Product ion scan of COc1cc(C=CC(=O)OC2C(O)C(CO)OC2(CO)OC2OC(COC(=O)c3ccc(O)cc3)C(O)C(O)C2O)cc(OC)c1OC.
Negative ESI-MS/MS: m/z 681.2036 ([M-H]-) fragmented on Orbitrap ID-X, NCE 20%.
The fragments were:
mz_values = [137.024,223.061,237.077,239.056,299.077,443.121,681.209]
intensity_values = [999,220,141,188,131,690,358]
